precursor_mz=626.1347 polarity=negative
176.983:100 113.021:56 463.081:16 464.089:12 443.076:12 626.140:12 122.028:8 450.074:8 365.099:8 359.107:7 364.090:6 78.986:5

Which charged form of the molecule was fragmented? [M-H]-. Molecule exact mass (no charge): 627.1422. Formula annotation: C29H27F2N5O5S2. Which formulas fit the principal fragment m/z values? 464.089 C24H16F2N3O3S-, 176.983 C6H3F2O2S-, 113.021 C6H3F2-. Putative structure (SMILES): COc1ncc(-c2ccc3nccc(C#CCN4CCN(S(C)(=O)=O)CC4)c3c2)cc1NS(=O)(=O)c1ccc(F)cc1F. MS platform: Orbitrap ID-X. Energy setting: NCE 45.
